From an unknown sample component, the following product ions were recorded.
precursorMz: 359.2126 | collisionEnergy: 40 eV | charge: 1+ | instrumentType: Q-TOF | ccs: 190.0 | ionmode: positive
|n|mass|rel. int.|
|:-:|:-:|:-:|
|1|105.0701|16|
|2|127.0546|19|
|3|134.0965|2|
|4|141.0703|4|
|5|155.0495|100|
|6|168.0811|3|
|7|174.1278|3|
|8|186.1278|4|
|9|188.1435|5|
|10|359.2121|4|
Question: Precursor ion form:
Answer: [M+H]+
Question: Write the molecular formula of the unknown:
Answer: C24H26N2O
Question: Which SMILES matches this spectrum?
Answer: O=C(NCC1CCN(CCc2ccccc2)C1)c1ccc2ccccc2c1
